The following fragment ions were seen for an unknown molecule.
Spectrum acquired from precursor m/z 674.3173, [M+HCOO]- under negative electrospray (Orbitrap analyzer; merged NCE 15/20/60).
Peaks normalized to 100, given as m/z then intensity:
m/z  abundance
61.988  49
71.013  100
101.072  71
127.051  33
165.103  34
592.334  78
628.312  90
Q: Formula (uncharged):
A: C29H48ClN5O8
Q: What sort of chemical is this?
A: Peptidomimetics / Depsipeptides
Q: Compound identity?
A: Destruxin chl
Q: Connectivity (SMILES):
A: CCC(C)C1NC(=O)C2CCCN2C(=O)C(CC(O)CCl)OC(=O)CCNC(=O)C(C)N(C)C(=O)C(C(C)C)N(C)C1=O
